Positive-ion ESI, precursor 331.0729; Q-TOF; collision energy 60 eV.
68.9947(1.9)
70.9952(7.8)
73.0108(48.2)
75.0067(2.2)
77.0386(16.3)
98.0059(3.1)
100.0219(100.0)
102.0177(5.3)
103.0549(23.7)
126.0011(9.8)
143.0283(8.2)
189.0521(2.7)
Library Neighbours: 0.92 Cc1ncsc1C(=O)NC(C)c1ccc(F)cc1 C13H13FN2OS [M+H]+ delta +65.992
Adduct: [M+H]+
Candidate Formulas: C17H15FN2S2 (-1.3 ppm), C14H13F3N2O2S (+1.9 ppm), C17H12F2N2OS (+5.4 ppm), C17H10N6S (-9.5 ppm); 99 CHNOPSFCl formulas within 10 ppm
Formula: C14H13F3N2O2S
Precursor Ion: C14H14F3N2O2S+
Fragments: 126.0011 C5H4NOS+, 100.0219 C4H6NS+, 77.0386 C6H5+
Groups: amide, benzene ring, thiazole, trifluoromethyl
Smiles: Cc1ncsc1C(=O)NC(C)c1ccc(OC(F)(F)F)cc1
